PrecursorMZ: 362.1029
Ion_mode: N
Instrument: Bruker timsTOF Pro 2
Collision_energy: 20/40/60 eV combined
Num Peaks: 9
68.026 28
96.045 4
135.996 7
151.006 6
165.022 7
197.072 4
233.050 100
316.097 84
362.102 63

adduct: [M+HCOO]-
formula: C15H16ClN5O
smiles: N#Cc1ccc(N2CCCC(O)(Cn3ccnn3)C2)cc1Cl
name: 2-chloro-4-{3-hydroxy-3-[(1H-1,2,3-triazol-1-yl)methyl]piperidin-1-yl}benzonitrile
